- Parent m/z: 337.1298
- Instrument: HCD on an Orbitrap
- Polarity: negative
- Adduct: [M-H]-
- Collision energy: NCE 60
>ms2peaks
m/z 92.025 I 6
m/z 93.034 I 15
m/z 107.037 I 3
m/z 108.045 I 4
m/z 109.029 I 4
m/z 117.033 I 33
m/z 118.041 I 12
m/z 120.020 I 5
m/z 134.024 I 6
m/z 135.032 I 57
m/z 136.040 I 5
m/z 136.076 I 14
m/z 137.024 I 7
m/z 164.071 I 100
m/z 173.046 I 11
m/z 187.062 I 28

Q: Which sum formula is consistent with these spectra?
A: C18H18N4O3
Q: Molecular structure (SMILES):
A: c1cc2c(cc1CN(CC)C(=O)c1cnc3nc[nH]c3c1)OCCO2
